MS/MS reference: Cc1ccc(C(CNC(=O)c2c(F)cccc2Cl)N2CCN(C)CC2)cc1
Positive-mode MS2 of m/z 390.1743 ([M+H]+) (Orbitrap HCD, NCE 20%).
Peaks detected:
101.1069: 30% = C5H13N2+,
156.9849: 14% = C7H3ClFO+,
247.0685: 4%,
290.0744: 100% = C16H14ClFNO+,
390.1746: 21% = C21H26ClFN3O+
